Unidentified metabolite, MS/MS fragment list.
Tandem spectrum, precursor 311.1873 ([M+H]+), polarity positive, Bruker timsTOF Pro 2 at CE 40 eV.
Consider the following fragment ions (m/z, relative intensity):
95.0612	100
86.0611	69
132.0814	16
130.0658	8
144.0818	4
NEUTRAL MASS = 310.1794
PRECURSOR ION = C18H23N4O+
FRAGMENTS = 144.0818 C10H10N+; 132.0814 C9H10N+; 130.0658 C9H8N+; 95.0612 C5H7N2+; 86.0611 C4H8NO+
DIAGNOSTIC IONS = 130.0658 = indolylmethyl (quinolinium)
FORMULA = C18H22N4O
RDBE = 10
GROUPS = tertiary amine; benzene ring; indole; morpholine; pyrazole
SMILES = Cc1n[nH]cc1CN1CCOCC1Cc1c[nH]c2ccccc12
NAME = 3-({4-[(3-methyl-1H-pyrazol-4-yl)methyl]morpholin-3-yl}methyl)-1H-indole
